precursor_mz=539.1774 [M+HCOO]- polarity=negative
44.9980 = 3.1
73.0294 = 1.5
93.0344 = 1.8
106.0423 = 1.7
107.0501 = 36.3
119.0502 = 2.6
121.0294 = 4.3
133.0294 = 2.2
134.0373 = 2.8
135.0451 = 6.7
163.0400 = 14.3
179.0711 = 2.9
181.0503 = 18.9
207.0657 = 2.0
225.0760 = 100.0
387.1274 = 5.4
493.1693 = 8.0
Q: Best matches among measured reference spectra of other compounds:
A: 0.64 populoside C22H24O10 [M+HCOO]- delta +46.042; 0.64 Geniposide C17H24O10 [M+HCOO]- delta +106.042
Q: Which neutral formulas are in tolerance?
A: C15H32F2N6O6S2 (-0.2 ppm), C24H30O11 (+0.8 ppm), C19H31ClN4O9 (+2.5 ppm), C22H26F3N6O2P (-3.0 ppm), C25H31FO7S (+3.5 ppm); 179 CHNOPSFCl formulas within 5 ppm
Q: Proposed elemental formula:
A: C24H30O11
Q: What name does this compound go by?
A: challenge-204
Q: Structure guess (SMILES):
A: C(O)(Cc1ccc(O)cc1)(C(=O)OCc1ccc(OC2OC(CO)C(O)C(O)C2O)cc1)C(C)O
Q: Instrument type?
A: Orbitrap ID-X, MSn scans merged into one pseudo-MS2
Q: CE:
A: merged NCE 15/20/40/60
